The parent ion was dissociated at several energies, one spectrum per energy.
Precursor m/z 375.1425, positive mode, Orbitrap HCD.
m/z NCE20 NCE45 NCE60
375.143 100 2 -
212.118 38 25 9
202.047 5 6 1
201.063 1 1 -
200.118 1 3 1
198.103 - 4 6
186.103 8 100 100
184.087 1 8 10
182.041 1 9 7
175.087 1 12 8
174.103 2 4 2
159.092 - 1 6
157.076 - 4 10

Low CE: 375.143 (C19H18F3N4O+) most intense. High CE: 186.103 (C11H12N3+) most intense.
adduct: [M+H]+
fragments: 212.118 C13H14N3+, 186.103 C11H12N3+, 184.087 C11H10N3+, 157.076 C10H9N2+
formula: C19H17F3N4O
smiles: N#Cc1cc2c(nc1N1CC(Oc3ccnc(C(F)(F)F)c3)C1)CCCC2
